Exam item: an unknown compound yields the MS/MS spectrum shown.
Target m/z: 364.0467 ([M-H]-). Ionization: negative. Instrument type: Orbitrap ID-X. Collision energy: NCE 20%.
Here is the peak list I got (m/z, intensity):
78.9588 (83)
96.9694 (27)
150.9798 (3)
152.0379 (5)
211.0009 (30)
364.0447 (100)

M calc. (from [M-H]-): 364.0467 + 1.0073 = 365.0540 Da
Mass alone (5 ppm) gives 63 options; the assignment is C10H13FN5O7P, error +0.9 ppm, RDBE 7.
Proposed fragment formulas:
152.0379 C5H3FN5-, loss of C5H9O7P
96.9694 H2O4P-, loss of C10H10FN5O3; dihydrogen phosphate
78.9588 O3P-, loss of C10H12FN5O4; metaphosphate
Substructure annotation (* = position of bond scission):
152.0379 *n1cnc2c(N)nc(F)nc21
96.9694 *OP(=O)(O)O
78.9588 *P(=O)(O)O
Any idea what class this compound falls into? Nucleosides, nucleotides, and analogues > Purine nucleotides > Purine ribonucleotides
What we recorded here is fludarabine phosphate, with formula C10H13FN5O7P and SMILES Nc1nc(F)nc2c1ncn2C1OC(COP(=O)(O)O)C(O)C1O.
